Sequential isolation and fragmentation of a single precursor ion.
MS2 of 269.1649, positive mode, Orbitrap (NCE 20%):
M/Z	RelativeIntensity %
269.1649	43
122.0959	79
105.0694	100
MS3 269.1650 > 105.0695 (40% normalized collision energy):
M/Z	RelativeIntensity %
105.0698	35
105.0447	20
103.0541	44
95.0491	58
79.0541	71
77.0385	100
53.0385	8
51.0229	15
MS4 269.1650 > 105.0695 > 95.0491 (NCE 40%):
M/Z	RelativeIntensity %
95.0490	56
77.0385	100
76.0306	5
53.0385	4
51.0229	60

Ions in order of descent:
C17H21N2O+ -(C9H12N2O)-> C8H9+
1. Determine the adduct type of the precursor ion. [M+H]+
2. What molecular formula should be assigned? C17H20N2O
3. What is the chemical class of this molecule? Benzene and substituted derivatives
4. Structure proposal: O=C(NCCc1ccccc1)NCCc1ccccc1
5. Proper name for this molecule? 1,3-Diphenethylurea
